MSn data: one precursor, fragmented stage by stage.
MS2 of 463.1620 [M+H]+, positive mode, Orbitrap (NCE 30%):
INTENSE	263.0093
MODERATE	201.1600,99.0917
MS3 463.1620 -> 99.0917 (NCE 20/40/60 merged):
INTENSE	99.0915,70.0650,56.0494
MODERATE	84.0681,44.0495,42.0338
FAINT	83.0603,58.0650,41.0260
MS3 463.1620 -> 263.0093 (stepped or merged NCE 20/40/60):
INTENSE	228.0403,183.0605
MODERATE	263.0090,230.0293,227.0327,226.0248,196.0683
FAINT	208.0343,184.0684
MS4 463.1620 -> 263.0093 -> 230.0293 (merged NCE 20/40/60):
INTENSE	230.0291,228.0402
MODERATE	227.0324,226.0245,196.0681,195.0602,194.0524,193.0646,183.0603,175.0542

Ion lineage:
C24H29ClFN2O2S+ -(C19H18ClFO2S)-> C5H11N2+
C24H29ClFN2O2S+ -(C10H20N2O2)-> C14H9ClFS+ -(HS)-> C14H8ClF+
Formula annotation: C24H28ClFN2O2S. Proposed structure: S1c2ccc(Cl)cc2CC(N2CCN(CCC3OCCCO3)CC2)c2ccc(F)cc21.
